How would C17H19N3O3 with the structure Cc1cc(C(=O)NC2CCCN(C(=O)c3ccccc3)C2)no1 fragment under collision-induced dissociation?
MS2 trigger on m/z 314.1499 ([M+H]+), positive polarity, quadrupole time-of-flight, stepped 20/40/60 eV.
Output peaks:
ProductMz rel. int.
77.0389   490
84.0812   46
105.0343  999
188.1075  67
192.1140  50
314.1506  282
CCS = 173.0
